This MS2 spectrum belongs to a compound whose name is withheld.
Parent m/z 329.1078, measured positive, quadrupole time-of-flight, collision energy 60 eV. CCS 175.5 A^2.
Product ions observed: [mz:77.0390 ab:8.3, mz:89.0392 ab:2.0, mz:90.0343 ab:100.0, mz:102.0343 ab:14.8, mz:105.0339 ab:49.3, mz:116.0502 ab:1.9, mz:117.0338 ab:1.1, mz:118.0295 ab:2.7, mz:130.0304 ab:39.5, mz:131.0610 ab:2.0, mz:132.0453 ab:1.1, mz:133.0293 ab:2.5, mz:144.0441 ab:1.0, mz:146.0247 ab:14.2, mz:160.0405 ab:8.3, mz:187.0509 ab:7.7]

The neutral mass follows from [M+H]+ as 329.1078 - 1.0073 = 328.1005 Da.
Formula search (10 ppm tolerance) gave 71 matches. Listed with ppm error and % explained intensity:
C13H17FN4O3S 0.0 ppm, 100%
C9H16N10S2 +1.3 ppm, 100%
C16H16N4O2S +3.4 ppm, 100%
C18H14F2N2O2 -5.5 ppm, 100%
Tie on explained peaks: C16H16N4O2S vs C9H16N10S2. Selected C16H16N4O2S at +3.4 ppm, RDBE 11.
Proposed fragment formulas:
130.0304 C8H4NO+, loss of C8H13N3OS
105.0339 C7H5O+, loss of C9H12N4OS; benzoyl
102.0343 C7H4N+, loss of C9H13N3O2S
90.0343 C6H4N+, loss of C10H13N3O2S
77.0390 C6H5+, loss of C10H12N4O2S; phenyl
Verdict: 2-(5-methyl-1,3,4-oxadiazol-2-yl)-N-(5-propyl-1,3-thiazol-2-yl)benzamide, formula C16H16N4O2S, SMILES CCCc1cnc(NC(=O)c2ccccc2-c2nnc(C)o2)s1.
